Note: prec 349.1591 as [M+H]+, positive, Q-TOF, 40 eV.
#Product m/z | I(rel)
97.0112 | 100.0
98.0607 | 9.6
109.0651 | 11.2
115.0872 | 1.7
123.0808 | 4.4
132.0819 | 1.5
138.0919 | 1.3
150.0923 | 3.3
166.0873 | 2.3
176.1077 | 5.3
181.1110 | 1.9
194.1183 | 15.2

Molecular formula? C18H24N2O3S. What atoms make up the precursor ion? C18H25N2O3S+. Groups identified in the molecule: amide; tertiary amine; morpholine; furan; thiophene. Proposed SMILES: CCc1ccc(C2COCCN2CC(=O)N(C)Cc2cccs2)o1.
